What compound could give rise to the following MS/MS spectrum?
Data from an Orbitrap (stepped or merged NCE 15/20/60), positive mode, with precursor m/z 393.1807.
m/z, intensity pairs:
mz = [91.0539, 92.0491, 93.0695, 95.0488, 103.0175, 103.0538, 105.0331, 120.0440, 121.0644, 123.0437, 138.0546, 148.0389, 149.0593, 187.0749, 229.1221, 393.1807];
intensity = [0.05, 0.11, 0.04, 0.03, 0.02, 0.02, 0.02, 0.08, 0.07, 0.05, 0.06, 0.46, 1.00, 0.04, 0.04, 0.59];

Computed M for [M+H]+: 393.1807 - 1.0073 = 392.1734
Candidates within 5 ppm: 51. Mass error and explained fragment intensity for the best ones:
C23H24N2O4 -0.5 ppm, 100%
C18H25ClN6O2 +1.7 ppm, 100%
C17H25N6O3P +2.2 ppm, 100%
Candidate C23H24N2O4 preferred (-0.5 ppm, RDBE 13); candidates such as C18H25ClN6O2 achieve the same coverage only with more heteroatom kinds.
My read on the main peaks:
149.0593 C9H9O2+, loss of C14H16N2O2
148.0389 C8H6NO2+, loss of C15H19NO2
123.0437 C7H7O2+, loss of C16H18N2O2
121.0644 C8H9O+, loss of C15H16N2O3
120.0440 C7H6NO+, loss of C16H19NO3
92.0491 C6H6N+, loss of C17H19NO4
91.0539 C7H7+, loss of C16H18N2O4; benzyl/tropylium
Give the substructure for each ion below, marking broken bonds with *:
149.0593 *Cc1cc2c(cc1*)OCCO2
148.0389 *C(=O)c1cccc(C(N)=O)c1
120.0440 *c1cccc(C(N)=O)c1
The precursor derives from 3-({3,6,7,8-tetrahydro-2H-spiro[[1,4]dioxino[2,3-g]isoquinoline-9,1'-cyclopentan]-7-yl}carbonyl)benzamide (C23H24N2O4), SMILES NC(=O)c1cccc(C(=O)N2Cc3cc4c(cc3C3(CCCC3)C2)OCCO4)c1.
